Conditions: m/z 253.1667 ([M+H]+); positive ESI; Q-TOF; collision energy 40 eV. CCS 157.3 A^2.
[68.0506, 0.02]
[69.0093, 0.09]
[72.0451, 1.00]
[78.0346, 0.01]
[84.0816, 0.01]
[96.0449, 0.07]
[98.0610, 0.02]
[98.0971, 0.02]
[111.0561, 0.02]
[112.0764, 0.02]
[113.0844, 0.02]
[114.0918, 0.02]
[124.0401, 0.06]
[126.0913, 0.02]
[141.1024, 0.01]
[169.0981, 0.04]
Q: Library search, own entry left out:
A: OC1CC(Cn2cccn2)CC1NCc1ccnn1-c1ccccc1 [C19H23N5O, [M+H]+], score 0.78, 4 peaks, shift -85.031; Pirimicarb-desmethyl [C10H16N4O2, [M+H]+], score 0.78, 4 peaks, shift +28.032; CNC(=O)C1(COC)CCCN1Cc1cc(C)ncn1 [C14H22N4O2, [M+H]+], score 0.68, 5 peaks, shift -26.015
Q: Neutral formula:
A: C12H20N4O2
Q: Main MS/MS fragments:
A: 96.0449 C5H6NO+; 72.0451 C3H6NO+; 69.0093 C2HN2O+
Q: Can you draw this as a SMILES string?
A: CC(C)c1noc(N2CCC(C(=O)N(C)C)C2)n1
Q: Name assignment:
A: N,N-dimethyl-1-[3-(propan-2-yl)-1,2,4-oxadiazol-5-yl]pyrrolidine-3-carboxamide
